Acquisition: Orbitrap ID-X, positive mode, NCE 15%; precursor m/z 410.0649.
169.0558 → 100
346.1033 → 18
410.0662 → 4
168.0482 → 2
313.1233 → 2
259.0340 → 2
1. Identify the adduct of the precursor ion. [M+H]+
2. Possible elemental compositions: C16H21ClFNO4S2 (-2.0 ppm), C17H16FN3O4S2 (+2.4 ppm), C14H12ClF4N5O3 (+2.8 ppm), C12H9ClF5N9 (-3.3 ppm), C20H12F5NOS (+4.0 ppm); 115 CHNOPSFCl formulas within 5 ppm
3. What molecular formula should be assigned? C17H16FN3O4S2
4. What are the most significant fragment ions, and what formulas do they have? 169.0558 C8H11NOS+
5. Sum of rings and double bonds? 11
6. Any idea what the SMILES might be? c12cc[nH]c(=O)c1cc(NS(=O)(=O)c1ccc(N3CCC(O)C3)s1)c(F)c2
